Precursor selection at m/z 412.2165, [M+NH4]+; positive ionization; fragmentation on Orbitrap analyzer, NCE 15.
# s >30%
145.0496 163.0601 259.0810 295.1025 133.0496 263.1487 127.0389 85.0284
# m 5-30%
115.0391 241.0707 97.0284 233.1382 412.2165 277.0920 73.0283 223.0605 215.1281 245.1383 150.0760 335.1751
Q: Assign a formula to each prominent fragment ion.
259.0810 C11H15O7+, 163.0601 C6H11O5+, 145.0496 C6H9O4+
Which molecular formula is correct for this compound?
C17H30O10
Superclass/class:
Fatty Acyls / Fatty acyl glycosides
What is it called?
(Z)-3-Hexenylvicianoside
Resolved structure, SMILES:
CCC=CCCOC1OC(COC2OCC(O)C(O)C2O)C(O)C(O)C1O
